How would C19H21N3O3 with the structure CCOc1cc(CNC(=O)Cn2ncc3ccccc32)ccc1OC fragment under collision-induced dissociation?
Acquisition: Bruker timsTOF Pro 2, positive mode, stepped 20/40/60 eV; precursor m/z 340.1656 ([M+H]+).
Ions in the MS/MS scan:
- dominant (over 30%): 137.0604 [C8H9O2+], 165.0922 [C10H13O2+]
- intermediate (5 to 30%): 94.0414, 107.0618, 122.0382 [C7H6O2+], 161.1081
- minor (up to 5%): 77.0376
CCS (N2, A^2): 190.2
